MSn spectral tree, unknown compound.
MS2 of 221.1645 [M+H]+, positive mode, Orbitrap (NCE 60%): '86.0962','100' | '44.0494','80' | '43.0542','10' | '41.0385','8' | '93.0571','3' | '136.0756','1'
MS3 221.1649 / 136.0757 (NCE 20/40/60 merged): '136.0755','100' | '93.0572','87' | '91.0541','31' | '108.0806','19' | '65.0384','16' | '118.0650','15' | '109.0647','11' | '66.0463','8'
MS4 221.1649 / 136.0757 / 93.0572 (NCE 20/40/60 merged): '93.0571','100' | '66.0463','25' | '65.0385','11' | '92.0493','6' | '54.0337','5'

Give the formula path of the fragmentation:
C13H21N2O+, minus C5H11N gives C8H10NO+, minus C2H3O gives C6H7N+
Question: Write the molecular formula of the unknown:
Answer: C13H20N2O
Question: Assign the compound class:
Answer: Carboxylic acids and derivatives / Amino acids, peptides, and analogues
Question: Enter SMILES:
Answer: CCCNC(C)C(=O)Nc1ccccc1C
Question: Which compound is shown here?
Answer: prilocaine
